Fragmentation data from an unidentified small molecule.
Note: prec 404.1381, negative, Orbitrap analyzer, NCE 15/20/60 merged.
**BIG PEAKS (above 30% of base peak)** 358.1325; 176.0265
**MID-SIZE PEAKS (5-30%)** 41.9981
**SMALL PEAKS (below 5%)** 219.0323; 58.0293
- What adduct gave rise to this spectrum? [M+HCOO]-
- State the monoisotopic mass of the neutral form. 359.1401
- Report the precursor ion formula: C20H23ClN3O4-
- Determine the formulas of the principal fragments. 358.1325 C19H21ClN3O2-, 219.0323 C11H8ClN2O-, 176.0265 C10H7ClN-, 41.9981 CNO-
- m/z 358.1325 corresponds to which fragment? C19H21ClN3O2-
- Neutral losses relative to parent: CH2O2 (formic acid from the adduct) to 358.1325
- Any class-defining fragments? 41.9981 = cyanate
- What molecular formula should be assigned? C19H22ClN3O2
- Number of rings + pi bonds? 10
- What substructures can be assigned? amide; benzene ring; aryl chloride
- Structure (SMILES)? CC(=O)NC1CCC(NC(=O)c2cc(-c3ccc(Cl)cc3)c[nH]2)CC1
